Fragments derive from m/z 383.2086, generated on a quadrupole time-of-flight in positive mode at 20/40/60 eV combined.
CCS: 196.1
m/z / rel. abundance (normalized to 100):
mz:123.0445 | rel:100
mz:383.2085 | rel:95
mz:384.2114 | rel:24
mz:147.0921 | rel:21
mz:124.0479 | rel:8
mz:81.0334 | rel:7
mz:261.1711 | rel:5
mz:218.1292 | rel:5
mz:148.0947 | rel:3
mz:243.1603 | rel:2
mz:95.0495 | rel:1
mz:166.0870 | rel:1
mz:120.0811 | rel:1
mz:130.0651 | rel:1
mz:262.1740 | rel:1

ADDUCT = [M+H]+
FRAGMENTS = 261.1711 C14H21N4O+; 218.1292 C12H16N3O+; 147.0921 C9H11N2+; 123.0445 C7H7O2+; 81.0334 C5H5O+
FORMULA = C21H26N4O3
SMILES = Cc1cc(C(=O)N2CCN(C(=O)c3cc(N4CCCC4)ccn3)CC2)c(C)o1
